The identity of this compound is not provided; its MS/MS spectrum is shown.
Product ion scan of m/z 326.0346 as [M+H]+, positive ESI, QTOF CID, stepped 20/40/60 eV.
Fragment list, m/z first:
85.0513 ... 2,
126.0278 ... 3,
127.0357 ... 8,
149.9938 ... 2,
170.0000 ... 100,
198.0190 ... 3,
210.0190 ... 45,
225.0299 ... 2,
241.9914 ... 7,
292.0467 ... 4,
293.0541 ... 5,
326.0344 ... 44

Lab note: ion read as [M+H]+, so M = 326.0346 - 1.0073 = 325.0273 Da.
For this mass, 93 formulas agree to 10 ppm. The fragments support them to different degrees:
C8H12ClF4N3O2S -0.5 ppm, 95%
C8H6F3N5O6 +0.9 ppm, 95%
C9H10F3N5OS2 -1.7 ppm, 100%
C12H9F2N5S2 +1.8 ppm, 100%
C9H8ClN9OS +3.8 ppm, 99%
Equal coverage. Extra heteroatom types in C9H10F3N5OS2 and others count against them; C12H9F2N5S2 stands (+1.8 ppm, RDBE 10).
Fragment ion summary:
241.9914 C10H6F2NS2+, loss of C2H4N4
210.0190 C10H6F2NS+, loss of C2H4N4S
Likely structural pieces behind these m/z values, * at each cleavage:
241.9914 *SCc1nc(-c2c(F)cccc2F)cs1
210.0190 *Cc1nc(-c2c(F)cccc2F)cs1
The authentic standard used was 5-({[4-(2,6-difluorophenyl)-1,3-thiazol-2-yl]methyl}sulfanyl)-4H-1,2,4-triazol-3-amine, C12H9F2N5S2, SMILES c1(SCc2nc(-c3c(F)cccc3F)cs2)nnc(N)[nH]1.
